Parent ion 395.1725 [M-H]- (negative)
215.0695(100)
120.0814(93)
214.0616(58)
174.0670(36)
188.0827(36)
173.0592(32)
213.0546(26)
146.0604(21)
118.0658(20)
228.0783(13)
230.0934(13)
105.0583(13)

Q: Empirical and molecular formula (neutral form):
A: C21H24N4O4
Q: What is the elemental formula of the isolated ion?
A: C21H23N4O4-
Q: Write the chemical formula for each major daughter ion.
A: 214.0616 C11H8N3O2-, 174.0670 C9H8N3O-, 120.0814 C8H10N-
Q: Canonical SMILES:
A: n1c(C)c(CCC(=O)Nc2cccc(CCC(=O)O)c2)c(C)c2c(=O)[nH]n(C)c12
Q: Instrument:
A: Bruker timsTOF Pro 2
Q: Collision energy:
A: 60 eV
Q: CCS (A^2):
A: 190.9
